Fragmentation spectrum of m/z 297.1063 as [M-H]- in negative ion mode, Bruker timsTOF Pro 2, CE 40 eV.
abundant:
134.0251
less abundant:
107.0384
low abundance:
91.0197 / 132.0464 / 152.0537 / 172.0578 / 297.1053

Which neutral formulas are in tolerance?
C16H20ClFO2 (0.0 ppm), C14H16F2N2O3 (+2.3 ppm), C19H19ClO (+3.8 ppm), C12H16ClFN6 (+9.0 ppm); 38 CHNOPSFCl formulas within 10 ppm
From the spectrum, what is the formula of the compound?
C14H16F2N2O3
Connectivity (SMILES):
O=C(CN1CCCC1=O)Nc1cccc(OCC(F)F)c1
Give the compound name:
N-[3-(2,2-difluoroethoxy)phenyl]-2-(2-oxopyrrolidin-1-yl)acetamide
